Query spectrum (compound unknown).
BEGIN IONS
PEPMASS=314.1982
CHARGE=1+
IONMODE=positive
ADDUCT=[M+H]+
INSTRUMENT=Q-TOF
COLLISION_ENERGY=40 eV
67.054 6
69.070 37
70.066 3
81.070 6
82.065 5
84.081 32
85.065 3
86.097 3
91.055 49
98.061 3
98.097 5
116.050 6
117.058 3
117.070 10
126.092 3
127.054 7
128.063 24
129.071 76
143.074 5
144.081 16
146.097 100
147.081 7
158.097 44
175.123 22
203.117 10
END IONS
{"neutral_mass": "313.1903", "precursor_ion": "C17H24N5O+", "formula": "C17H23N5O", "rdbe": "9", "groups": "amide, benzene ring", "smiles": "c1ccc(CCCc2nnnn2CC(=O)NC(C)C2CC2)cc1"}
